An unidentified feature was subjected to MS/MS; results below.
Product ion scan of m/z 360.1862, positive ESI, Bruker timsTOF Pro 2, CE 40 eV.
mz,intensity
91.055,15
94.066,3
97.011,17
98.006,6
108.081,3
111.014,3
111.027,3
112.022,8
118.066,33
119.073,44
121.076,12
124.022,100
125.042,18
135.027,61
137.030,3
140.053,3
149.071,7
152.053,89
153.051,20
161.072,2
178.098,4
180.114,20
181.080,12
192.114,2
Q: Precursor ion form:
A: [M+H]+
Q: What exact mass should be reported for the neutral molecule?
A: 359.1780
Q: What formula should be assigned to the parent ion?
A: C18H26N5OS+
Q: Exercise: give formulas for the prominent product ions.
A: 152.053 C8H10NS+; 135.027 C8H7S+; 124.022 C6H6NS+; 119.073 C8H9N+; 118.066 C8H8N+
Q: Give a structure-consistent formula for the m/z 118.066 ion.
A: C8H8N+
Q: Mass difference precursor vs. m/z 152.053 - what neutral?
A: C10H16N4O
Q: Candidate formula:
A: C18H25N5OS
Q: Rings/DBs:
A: 9
Q: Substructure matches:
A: lactam, secondary amine, pyrazole, thiazole
Q: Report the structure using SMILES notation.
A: CN1C(=O)CC(CNCc2cnc(C3CCC3)s2)C1c1cnn(C)c1
